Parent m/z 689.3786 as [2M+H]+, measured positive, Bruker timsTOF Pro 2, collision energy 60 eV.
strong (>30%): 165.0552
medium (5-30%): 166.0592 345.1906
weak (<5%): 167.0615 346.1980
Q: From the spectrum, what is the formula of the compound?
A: C18H24N4O3
Q: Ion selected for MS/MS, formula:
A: C36H49N8O6+
Q: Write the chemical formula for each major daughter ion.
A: 345.1906 C18H25N4O3+, 165.0552 C9H9O3+
Q: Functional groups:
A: amide, methoxy, benzene ring, piperidine
Q: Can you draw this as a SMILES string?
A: CCn1cnnc1C1CCN(C(=O)c2cccc(OC)c2OC)CC1
